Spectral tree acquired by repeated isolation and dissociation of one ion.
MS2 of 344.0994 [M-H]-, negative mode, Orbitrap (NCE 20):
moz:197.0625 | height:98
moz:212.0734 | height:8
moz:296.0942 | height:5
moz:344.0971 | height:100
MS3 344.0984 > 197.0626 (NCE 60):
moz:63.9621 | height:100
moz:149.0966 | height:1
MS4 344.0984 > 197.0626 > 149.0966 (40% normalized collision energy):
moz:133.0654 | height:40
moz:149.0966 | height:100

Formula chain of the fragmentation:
C15H22NO4S2- -(C5H9NO2S)-> C10H13O2S- -(OS)-> C10H13O-
Predicted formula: C15H23NO4S2. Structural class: Organic acids and derivatives > Carboxylic acids and derivatives > Amino acids, peptides, and analogues. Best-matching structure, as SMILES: CSCCC(NS(=O)(=O)c1ccc(C(C)(C)C)cc1)C(=O)O.
